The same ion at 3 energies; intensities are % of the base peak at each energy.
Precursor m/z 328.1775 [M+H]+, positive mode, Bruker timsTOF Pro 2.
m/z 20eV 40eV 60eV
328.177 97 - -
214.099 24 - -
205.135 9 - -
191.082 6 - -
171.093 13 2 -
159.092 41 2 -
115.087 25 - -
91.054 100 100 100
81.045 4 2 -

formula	C17H21N5O2
smiles	c1nccn1Cc1ccc(CNC(=O)N2CC(=O)N(CC)C2)cc1
